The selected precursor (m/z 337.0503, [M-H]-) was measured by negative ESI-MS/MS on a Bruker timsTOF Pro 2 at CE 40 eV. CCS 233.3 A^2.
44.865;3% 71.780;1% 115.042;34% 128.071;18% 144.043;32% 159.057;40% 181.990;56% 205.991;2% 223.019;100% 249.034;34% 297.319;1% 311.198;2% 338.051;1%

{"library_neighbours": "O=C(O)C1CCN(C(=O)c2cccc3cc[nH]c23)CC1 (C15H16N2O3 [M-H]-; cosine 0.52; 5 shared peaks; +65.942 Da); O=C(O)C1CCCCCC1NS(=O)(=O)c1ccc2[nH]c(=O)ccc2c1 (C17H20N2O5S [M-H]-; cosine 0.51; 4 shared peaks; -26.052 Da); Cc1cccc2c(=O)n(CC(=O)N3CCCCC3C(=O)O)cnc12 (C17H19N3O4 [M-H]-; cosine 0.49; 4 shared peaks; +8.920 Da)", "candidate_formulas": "C14H14N2O6S (+0.9 ppm), C17H11ClN4O2 (+1.5 ppm), C15H10N6O2S (-3.0 ppm); 122 CHNOPSFCl formulas within 10 ppm", "formula": "C14H14N2O6S", "precursor_ion": "C14H13N2O6S-", "smiles": "O=C(O)C1CN(S(=O)(=O)c2ccccc2-c2ccno2)CCO1"}
